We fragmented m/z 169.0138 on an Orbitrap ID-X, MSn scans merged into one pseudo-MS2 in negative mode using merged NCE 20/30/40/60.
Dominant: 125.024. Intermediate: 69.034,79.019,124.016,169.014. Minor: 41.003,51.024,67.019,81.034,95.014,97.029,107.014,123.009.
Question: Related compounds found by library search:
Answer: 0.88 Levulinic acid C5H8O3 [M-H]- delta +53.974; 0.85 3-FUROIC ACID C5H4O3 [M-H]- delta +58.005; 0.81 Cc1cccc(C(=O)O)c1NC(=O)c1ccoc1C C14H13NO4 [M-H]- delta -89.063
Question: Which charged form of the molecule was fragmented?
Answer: [M-H]-
Question: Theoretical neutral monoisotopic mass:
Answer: 170.0215
Question: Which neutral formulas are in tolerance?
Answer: C5H8F2O2S (-1.4 ppm), C7H6O5 (-2.6 ppm)
Question: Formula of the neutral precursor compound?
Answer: C7H6O5
Question: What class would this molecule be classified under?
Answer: Benzene and substituted derivatives / Benzoic acids and derivatives
Question: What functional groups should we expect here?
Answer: carboxylic acid; phenol; benzene ring
Question: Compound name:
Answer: Gallic acid
Question: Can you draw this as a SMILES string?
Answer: O=C(O)c1cc(O)c(O)c(O)c1
Question: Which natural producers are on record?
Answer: Vitis vinifera, Camellia sinensis, Terminalia chebula, Rhodiola rosea and others
